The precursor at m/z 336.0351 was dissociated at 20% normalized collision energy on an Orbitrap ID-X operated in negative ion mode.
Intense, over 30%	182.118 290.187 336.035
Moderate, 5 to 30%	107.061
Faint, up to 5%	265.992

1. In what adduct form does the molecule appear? [M-H]-
2. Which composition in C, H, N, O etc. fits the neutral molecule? C14H16BrN3O2
